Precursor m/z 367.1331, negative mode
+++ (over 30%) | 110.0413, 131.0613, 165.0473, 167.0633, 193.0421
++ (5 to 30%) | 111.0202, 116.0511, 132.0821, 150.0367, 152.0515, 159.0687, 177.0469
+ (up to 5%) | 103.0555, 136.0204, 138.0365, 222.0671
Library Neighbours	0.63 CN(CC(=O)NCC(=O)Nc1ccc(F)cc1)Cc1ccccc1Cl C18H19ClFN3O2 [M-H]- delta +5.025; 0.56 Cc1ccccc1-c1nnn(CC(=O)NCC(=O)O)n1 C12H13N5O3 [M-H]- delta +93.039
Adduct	[M-H]-
Formula	C18H17FN6O2
Smiles	O=C(Cn1nnc(-c2ccccc2C)n1)NCC(=O)Nc1ccc(F)cc1
Name	N-{[(4-fluorophenyl)carbamoyl]methyl}-2-[5-(2-methylphenyl)-2H-1,2,3,4-tetrazol-2-yl]acetamide
Instrument	Bruker timsTOF Pro 2
Collision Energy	40 eV
Ccs	185.2
